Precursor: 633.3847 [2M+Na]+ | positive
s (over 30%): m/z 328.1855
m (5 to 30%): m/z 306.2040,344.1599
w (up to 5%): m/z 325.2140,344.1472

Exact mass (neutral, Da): 305.1964. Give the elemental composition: C14H23N7O. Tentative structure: C(c1ncnn1CC(C)C)N1CCC(O)(Cn2ccnn2)C1. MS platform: Bruker timsTOF Pro 2. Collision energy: 40 eV. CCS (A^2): 242.8.
